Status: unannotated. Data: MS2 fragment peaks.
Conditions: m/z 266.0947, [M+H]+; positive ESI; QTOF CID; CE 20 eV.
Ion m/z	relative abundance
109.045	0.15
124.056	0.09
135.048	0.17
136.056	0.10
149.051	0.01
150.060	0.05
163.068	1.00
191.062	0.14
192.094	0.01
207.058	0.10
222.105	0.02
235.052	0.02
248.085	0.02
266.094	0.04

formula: C12H12FN3O3
smiles: CNC(=O)Cn1c(Cc2ccc(F)cc2)noc1=O
